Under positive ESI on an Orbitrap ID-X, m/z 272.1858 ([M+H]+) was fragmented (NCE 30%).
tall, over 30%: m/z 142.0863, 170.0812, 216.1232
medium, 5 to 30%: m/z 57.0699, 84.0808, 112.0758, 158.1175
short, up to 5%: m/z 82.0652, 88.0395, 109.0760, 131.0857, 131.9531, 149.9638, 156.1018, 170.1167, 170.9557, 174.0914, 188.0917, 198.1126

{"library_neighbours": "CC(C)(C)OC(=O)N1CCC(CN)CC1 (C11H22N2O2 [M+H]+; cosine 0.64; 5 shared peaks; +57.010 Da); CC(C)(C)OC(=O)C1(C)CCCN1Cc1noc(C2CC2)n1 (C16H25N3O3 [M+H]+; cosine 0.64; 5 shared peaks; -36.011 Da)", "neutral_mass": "271.1784", "formula": "C14H25NO4", "groups": "ester; amide; piperidine", "smiles": "O=C(OCC)C1CCN(C(=O)COC(C)CC)CC1"}
